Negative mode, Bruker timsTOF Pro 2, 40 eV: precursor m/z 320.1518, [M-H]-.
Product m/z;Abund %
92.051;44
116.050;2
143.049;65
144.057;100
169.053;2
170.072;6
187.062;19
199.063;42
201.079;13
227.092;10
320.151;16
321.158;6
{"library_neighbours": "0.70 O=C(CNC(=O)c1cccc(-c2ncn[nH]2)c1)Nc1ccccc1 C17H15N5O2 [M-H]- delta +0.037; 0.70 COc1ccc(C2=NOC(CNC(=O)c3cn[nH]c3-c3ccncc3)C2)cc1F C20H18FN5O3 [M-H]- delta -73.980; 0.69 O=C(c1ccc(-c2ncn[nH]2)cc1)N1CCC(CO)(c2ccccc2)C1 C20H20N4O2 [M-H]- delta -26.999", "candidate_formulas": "C18H19N5O (+0.4 ppm), C10H21ClFN9 (-0.5 ppm), C17H23NO5 (+4.5 ppm), C14H25ClFN3O2 (-8.9 ppm); 25 CHNOPSFCl formulas within 10 ppm", "formula": "C18H19N5O", "fragments": "227.092 C12H11N4O-, 201.079 C10H9N4O-, 199.063 C10H7N4O-, 187.062 C9H7N4O-, 144.057 C8H6N3-, 143.049 C10H7O-, 92.051 C6H6N-", "rdbe": "12", "smiles": "c1ccccc1NC(C)CNC(=O)c1cccc(-c2ncn[nH]2)c1"}
